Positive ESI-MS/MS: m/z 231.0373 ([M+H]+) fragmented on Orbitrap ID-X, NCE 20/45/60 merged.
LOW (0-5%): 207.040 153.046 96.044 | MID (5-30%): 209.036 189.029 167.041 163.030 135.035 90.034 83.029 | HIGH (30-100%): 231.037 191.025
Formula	C9H5F3N2O2
Name	2-(trifluoromethyl)imidazo[1,2-a]pyridine-3-carboxylic acid
Smiles	O=C(O)c1c(C(F)(F)F)nc2ccccn12
